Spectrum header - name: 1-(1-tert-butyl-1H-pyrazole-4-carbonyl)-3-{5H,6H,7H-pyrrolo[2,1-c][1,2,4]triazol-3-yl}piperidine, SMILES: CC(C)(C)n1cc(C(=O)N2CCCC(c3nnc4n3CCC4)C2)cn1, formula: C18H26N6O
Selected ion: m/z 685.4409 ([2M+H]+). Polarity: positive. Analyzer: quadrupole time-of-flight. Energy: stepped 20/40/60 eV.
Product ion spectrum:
Major (above 30% of base peak)	343.224 [C18H27N6O+]
Moderate (5-30%)	287.160 [C14H19N6O+]
Minor (below 5%)	151.087 [C8H11N2O+]
Collision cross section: 261.5
